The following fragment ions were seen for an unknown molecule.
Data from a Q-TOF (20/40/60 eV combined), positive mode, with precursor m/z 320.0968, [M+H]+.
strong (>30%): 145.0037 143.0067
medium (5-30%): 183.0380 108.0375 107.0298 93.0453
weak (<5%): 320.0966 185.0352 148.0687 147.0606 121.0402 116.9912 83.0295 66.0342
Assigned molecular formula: C16H15ClFN3O
Identify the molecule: N-[(2-chloro-6-fluorophenyl)methyl]-N-cyclopropyl-5-methylpyrazine-2-carboxamide
What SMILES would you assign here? Cc1cnc(C(=O)N(Cc2c(F)cccc2Cl)C2CC2)cn1
